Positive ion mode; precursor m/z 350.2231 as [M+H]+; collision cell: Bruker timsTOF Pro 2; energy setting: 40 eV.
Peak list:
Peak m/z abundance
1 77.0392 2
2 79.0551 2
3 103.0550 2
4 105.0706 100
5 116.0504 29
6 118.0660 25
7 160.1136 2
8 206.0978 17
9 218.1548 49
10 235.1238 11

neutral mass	349.2154
precursor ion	C22H28N3O+
formula	C22H27N3O
rdbe	11
groups	secondary amine, tertiary amine, nitrile, benzene ring, morpholine
smiles	CC1CN(Cc2ccccc2CNCc2cccc(C#N)c2)CC(C)O1
